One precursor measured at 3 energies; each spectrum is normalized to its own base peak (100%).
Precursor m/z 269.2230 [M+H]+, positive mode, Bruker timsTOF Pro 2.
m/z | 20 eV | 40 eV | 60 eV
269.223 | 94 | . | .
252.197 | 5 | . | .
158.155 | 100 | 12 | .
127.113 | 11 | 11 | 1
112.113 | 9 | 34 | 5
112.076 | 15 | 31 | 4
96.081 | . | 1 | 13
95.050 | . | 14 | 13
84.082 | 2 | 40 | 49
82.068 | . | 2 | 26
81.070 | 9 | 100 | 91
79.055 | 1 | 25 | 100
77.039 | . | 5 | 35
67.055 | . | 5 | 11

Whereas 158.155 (C9H20NO+) is the most intense fragment under gentle conditions, 79.055 (C6H7+) prevails under harsh ones.
Q: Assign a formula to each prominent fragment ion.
158.155 C9H20NO+, 127.113 C8H15O+, 112.113 C7H14N+, 112.076 C6H10NO+, 96.081 C6H10N+, 95.050 C6H7O+, 84.082 C5H10N+, 81.070 C6H9+
Molecular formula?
C15H28N2O2
Predicted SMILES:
CCOC1CC(N(C)C(=O)C2CCCC2N)C1(C)C
